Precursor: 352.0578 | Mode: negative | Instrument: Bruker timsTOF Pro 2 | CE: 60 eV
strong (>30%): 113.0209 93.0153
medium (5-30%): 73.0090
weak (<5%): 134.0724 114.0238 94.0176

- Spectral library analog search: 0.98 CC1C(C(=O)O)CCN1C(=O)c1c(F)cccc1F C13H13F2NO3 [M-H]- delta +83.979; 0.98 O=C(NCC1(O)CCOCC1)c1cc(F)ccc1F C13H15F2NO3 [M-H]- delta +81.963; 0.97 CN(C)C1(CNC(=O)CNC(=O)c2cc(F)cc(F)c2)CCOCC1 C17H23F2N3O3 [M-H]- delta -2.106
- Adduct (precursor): [M-H]-
- Which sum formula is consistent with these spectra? C15H13F2N3O3S
- Can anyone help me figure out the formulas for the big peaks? 113.0209 C6H3F2-
- Translate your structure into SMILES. Cc1ccc(-c2n[nH]c(NS(=O)(=O)c3cc(F)ccc3F)c2C)o1
